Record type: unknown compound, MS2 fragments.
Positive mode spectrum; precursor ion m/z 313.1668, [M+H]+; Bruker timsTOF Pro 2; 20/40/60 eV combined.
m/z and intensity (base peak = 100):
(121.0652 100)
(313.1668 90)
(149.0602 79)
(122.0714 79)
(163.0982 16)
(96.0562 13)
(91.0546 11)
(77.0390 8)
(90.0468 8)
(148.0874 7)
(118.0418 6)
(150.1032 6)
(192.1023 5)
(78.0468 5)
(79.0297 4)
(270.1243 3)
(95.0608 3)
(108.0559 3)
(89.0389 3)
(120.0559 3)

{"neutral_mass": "312.1586", "precursor_ion": "C17H21N4O2+", "fragments": "163.0982 C8H11N4+; 149.0602 C9H9O2+; 122.0714 C6H8N3+; 121.0652 C8H9O+; 96.0562 C4H6N3+; 91.0546 C7H7+; 90.0468 C7H6+; 77.0390 C6H5+", "diagnostic_ions": "91.0546 = benzyl/tropylium; 77.0390 = phenyl", "formula": "C17H20N4O2", "rdbe": "10", "groups": "ester, methoxy, tertiary amine, benzene ring, piperazine, pyrimidine", "smiles": "COC(=O)c1ccc(CN2CCN(c3ncccn3)CC2)cc1"}
